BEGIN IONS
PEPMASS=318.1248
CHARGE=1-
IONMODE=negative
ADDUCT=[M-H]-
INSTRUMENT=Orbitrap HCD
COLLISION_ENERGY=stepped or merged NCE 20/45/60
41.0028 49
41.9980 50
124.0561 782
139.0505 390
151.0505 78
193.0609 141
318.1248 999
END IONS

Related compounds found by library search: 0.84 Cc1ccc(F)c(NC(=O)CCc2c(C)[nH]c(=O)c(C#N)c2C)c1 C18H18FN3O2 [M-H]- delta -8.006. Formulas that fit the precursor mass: C16H21ClF3N (+1.9 ppm), C11H21N5O4S (+2.0 ppm), C10H23ClFN3O5 (+3.3 ppm), C16H18FN3O3 (-3.6 ppm), C8H20ClF2N7O2 (-4.5 ppm); 21 CHNOPSFCl formulas within 5 ppm. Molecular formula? C16H18FN3O3. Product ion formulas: 193.0609 C9H9N2O3-; 139.0505 C6H7N2O2-; 124.0561 C7H7FN-. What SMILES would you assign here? Cc1ccc(NC(=O)CCc2c(C)[nH]c(=O)n(C)c2=O)cc1F.
